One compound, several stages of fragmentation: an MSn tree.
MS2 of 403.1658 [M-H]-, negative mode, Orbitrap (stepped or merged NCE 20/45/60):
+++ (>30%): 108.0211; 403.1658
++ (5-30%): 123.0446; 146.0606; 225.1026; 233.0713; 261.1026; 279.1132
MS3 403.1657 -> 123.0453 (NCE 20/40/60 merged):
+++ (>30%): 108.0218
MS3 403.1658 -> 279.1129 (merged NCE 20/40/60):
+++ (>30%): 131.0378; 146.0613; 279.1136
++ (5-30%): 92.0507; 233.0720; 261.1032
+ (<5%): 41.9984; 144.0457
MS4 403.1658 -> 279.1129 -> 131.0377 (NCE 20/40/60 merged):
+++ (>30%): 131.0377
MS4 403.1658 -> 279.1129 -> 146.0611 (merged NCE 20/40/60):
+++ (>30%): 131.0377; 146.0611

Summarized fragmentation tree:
C24H23N2O4- -(C17H16N2O2)-> C7H7O2-
C24H23N2O4- -(C7H8O2)-> C17H15N2O2- -(C9H10NO)-> C8H5NO-
C24H23N2O4- -(C7H8O2)-> C17H15N2O2- -(C8H7NO)-> C9H8NO-
formula	C24H24N2O4
smiles	C(=O)(NCc1ccccc1)c1ccccc1NC(=O)C(C)Oc1ccc(OC)cc1
